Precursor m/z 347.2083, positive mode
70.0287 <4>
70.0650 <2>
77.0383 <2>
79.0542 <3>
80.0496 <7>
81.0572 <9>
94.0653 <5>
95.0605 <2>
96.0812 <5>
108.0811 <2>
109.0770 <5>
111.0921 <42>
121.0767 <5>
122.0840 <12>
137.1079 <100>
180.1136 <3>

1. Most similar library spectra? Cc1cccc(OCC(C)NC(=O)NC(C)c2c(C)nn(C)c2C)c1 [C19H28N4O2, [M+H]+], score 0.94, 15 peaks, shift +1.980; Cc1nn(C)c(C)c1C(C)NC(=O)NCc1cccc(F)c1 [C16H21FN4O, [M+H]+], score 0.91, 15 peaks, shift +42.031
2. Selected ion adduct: [M+H]+
3. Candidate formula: C18H26N4O3
4. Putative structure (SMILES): COc1cccc(OCCNC(=O)NC(C)c2c(C)nn(C)c2C)c1
5. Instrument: Bruker timsTOF Pro 2
6. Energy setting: 60 eV
7. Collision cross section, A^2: 173.3
